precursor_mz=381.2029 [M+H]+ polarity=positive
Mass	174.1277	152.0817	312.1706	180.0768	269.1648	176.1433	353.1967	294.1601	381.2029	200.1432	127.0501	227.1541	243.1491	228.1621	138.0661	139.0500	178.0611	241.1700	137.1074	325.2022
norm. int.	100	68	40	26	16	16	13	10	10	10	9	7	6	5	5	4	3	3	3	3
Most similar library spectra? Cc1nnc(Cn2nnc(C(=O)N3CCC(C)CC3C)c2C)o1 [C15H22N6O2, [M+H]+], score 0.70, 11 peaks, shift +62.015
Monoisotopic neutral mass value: 380.1961
Possible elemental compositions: C20H24N6O2 (-1.2 ppm), C22H27F3O2 (-1.8 ppm), C13H29F4N4O2P (-2.1 ppm), C17H25FN6O3 (-4.2 ppm), C19H37ClOS2 (-4.8 ppm); 36 CHNOPSFCl formulas within 5 ppm
What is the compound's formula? C20H24N6O2
State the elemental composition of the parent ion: C20H25N6O2+
Substructures: amide; benzene ring; piperidine
In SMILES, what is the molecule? Cc1nnc(Cn2nnc(C(=O)N3CCC(Cc4ccccc4)CC3)c2C)o1
Which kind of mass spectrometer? Orbitrap ID-X
CE: 20% (normalized)
